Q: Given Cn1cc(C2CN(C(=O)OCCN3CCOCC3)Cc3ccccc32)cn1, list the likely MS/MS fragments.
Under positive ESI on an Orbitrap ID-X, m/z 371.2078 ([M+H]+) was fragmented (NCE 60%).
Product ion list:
42.0336  4 C2H4N+ | 70.0647  21 C4H8N+ | 84.0803  9 C5H10N+ | 86.0960  3 C5H12N+ | 114.0909  100 C6H12NO+ | 115.0538  4 C9H7+ | 197.1072  10 C13H13N2+
